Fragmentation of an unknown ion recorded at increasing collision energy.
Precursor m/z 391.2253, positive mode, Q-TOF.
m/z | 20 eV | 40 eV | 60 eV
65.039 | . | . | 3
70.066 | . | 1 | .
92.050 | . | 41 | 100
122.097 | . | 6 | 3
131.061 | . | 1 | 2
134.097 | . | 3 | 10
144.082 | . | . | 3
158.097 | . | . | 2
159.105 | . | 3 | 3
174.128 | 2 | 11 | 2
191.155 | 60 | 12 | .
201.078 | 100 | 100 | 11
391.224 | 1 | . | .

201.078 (C10H9N4O+) dominates at low energy and 92.050 (C6H6N+) at high energy.
adduct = [M+H]+
formula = C22H26N6O
smiles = CCC1CN(C)c2ccccc2CN1C(=O)Nc1ccnn1Cc1ccccn1
